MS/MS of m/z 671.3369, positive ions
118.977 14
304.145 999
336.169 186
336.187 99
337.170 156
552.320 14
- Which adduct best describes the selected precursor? [2M+H]+
- What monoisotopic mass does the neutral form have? 335.1634
- Which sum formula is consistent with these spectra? C20H21N3O2
- Which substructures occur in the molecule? amide; methoxy; benzene ring; pyrazole
- Output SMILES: COCc1cccc(CNC(=O)c2ccc(-n3nccc3C)cc2)c1
- Identity: N-{[3-(methoxymethyl)phenyl]methyl}-4-(5-methyl-1H-pyrazol-1-yl)benzamide
- Instrument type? Bruker timsTOF Pro 2
- Collision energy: 40 eV
- CCS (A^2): 247.5
